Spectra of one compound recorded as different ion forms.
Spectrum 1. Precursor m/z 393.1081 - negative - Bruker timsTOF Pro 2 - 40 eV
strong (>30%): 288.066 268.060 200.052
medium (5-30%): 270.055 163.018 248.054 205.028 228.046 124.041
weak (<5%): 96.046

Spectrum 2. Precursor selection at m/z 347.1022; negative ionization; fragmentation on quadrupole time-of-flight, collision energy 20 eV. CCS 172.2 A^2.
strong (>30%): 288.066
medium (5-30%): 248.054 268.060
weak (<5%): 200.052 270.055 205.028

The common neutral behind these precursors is 348.1099 from 393.1081 as [M+HCOO]-; 348.1095 from 347.1022 as [M-H]-.
Q: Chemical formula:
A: C15H16F4N2O3
Q: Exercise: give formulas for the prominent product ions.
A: from the [M-H]- precursor, 288.066 C13H10F4NO2-, 270.055 C13H8F4NO-
Q: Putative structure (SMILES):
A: NC(=O)CC1(O)CCCN(C(=O)c2cc(F)cc(C(F)(F)F)c2)C1
